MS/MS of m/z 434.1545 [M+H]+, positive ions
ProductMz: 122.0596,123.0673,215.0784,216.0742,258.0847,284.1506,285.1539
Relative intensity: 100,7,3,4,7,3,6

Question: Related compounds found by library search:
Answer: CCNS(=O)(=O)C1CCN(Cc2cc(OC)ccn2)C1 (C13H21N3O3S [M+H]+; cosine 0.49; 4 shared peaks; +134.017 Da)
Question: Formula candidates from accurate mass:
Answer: C15H23F4N3O7 (0.0 ppm), C21H24FN3O4S (+0.2 ppm), C19H18F3N7O2 (-0.4 ppm), C12H27N5O10S (-1.5 ppm), C20H22F2N5O2P (-1.6 ppm); 97 CHNOPSFCl formulas within 5 ppm
Question: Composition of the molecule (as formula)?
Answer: C19H18F3N7O2
Question: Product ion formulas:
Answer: 258.0847 C11H11F3N3O+; 216.0742 C9H9F3N3+; 215.0784 C10H10F3N2+
Question: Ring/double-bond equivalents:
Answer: 13
Question: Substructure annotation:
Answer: amide; methoxy; benzene ring; pyridine; piperazine; trifluoromethyl
Question: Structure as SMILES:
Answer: COc1ccc(-n2nnc(C(=O)N3CCN(c4ccc(C(F)(F)F)cn4)CC3)n2)cc1
Question: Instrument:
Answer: Orbitrap ID-X
Question: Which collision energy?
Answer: 30% (normalized)
